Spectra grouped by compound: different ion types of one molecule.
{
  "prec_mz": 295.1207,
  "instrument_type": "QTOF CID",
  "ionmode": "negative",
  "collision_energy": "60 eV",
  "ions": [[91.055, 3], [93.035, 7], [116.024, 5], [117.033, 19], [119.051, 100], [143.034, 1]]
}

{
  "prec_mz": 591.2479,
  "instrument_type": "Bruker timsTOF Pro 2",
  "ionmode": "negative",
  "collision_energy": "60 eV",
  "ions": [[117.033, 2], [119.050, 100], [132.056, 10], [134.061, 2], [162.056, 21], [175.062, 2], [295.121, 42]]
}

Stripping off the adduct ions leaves 296.1280 from 295.1207 as [M-H]-; 296.1276 from 591.2479 as [2M-H]-.
- Based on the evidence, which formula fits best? C16H16N4O2
- Label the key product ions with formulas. from the [M-H]- precursor, 119.051 C8H7O-; 117.033 C8H5O-; 116.024 C6H2N3-; 93.035 C6H5O-; 91.055 C7H7-
- Annotation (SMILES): CC(NC(=O)c1ccnc2c1ncn2C)c1cccc(O)c1
